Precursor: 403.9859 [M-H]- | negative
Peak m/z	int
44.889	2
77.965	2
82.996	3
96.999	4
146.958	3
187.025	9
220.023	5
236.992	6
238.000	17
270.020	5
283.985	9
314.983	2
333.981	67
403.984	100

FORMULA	C13H9F6NO3S2
SMILES	C(F)(F)(F)C(O)(c1ccc(NS(=O)(=O)c2cccs2)cc1)C(F)(F)F
INSTRUMENT	Orbitrap ID-X
COLLISION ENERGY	merged NCE 20/45/60
